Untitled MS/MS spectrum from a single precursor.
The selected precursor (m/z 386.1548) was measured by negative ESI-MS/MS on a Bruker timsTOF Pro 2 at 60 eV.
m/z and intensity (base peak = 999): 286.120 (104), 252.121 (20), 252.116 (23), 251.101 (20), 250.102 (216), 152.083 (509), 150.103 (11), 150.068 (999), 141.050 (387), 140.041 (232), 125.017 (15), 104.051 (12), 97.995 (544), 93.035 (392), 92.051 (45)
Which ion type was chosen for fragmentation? [M-H]-. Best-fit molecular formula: C20H25N3O3S. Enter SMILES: CC(C)c1csc(NC(=O)C2CCN(C(=O)COc3ccccc3)CC2)n1. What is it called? 1-(2-phenoxyacetyl)-N-[4-(propan-2-yl)-1,3-thiazol-2-yl]piperidine-4-carboxamide.
